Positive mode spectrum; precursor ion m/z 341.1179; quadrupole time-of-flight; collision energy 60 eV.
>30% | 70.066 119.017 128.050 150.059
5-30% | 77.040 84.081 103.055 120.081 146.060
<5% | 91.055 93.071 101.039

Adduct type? [M+H]+
Elemental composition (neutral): C15H20N2O5S
Major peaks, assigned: 150.059 C5H12NO2S+; 128.050 C9H6N+; 119.017 C4H7O2S+; 103.055 C8H7+; 70.066 C4H8N+
Suggested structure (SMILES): CN(C(=O)NC(Cc1ccccc1)C(=O)O)C1CCS(=O)(=O)C1
